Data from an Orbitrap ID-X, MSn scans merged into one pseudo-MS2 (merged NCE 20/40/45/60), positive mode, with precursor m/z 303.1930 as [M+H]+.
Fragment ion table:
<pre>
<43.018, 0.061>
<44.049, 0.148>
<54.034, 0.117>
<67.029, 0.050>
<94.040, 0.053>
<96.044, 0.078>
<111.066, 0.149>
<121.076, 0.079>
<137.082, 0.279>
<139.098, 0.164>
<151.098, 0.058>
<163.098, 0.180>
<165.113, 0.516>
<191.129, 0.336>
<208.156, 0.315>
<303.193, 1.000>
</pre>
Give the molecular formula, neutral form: C15H22N6O
Can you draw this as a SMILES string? CCNc1nccc(N2CCN(Cc3cnoc3C)CC2)n1
Name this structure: N-ethyl-4-{4-[(5-methyl-1,2-oxazol-4-yl)methyl]piperazin-1-yl}pyrimidin-2-amine
